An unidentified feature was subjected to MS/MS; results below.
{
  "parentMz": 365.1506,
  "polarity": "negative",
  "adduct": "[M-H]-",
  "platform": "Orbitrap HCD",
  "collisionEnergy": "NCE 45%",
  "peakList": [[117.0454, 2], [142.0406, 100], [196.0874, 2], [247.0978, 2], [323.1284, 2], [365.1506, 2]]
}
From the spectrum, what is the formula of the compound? C22H18N6. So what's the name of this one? Rilpivirine. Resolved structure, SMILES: Cc1cc(C=CC#N)cc(C)c1Nc1ccnc(Nc2ccc(C#N)cc2)n1.
